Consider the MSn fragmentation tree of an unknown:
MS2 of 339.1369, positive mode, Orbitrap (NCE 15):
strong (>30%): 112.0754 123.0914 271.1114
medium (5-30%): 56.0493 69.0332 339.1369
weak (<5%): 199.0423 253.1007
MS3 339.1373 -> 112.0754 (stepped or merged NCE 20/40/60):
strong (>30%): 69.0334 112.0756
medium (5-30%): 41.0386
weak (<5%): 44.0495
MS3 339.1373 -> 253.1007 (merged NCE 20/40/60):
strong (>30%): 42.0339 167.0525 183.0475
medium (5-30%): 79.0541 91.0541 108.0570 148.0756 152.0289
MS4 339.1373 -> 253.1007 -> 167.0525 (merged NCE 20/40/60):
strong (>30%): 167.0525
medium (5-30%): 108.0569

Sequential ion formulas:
C16H23N2O4S+ -(C10H13NO3S)-> C6H10NO+
C16H23N2O4S+ -(C4H6O2)-> C12H17N2O2S+
Which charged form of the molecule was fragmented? [M+H]+
Suggest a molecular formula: C16H22N2O4S
Compound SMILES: COc1c(C)cc(S(=O)(=O)N2CCN(C(=O)C3CC3)C2)cc1C
